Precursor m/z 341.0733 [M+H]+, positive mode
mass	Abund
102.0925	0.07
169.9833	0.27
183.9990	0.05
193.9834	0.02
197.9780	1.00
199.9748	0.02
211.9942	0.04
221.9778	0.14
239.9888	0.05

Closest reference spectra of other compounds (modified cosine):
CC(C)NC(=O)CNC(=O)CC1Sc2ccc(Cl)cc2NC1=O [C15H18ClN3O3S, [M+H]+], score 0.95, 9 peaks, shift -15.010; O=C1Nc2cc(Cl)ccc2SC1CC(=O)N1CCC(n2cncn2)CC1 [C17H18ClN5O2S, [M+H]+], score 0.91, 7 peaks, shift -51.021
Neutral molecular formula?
C15H17ClN2O3S
Write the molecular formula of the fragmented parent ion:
C15H18ClN2O3S+
Write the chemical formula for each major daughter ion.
239.9888 C10H7ClNO2S+, 221.9778 C10H5ClNOS+, 211.9942 C9H7ClNOS+, 197.9780 C8H5ClNOS+, 183.9990 C8H7ClNS+, 169.9833 C7H5ClNS+, 102.0925 C5H12NO+
RDBE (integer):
8
Predicted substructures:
amide; lactam; thioether; benzene ring; morpholine; aryl chloride
Assigned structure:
CC1COCCN1C(=O)CC1Sc2ccc(Cl)cc2NC1=O
Record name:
6-chloro-2-[2-(3-methylmorpholin-4-yl)-2-oxoethyl]-3,4-dihydro-2H-1,4-benzothiazin-3-one
MS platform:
Bruker timsTOF Pro 2
Energy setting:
40 eV
Collision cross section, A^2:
177.1
